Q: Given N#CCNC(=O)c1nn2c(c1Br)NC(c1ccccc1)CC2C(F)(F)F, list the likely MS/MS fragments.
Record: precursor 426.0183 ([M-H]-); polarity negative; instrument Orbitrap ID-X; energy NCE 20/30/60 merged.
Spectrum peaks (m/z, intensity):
78.919: 1000 Br-
319.081: 513 C15H10F3N4O-
329.999: 357 C13H9BrN5O-
302.989: 353 C12H8BrN4O-
426.018: 328 C16H12BrF3N5O-
249.078: 260 C14H9N4O-
194.072: 246
291.086: 109 C14H10F3N4-
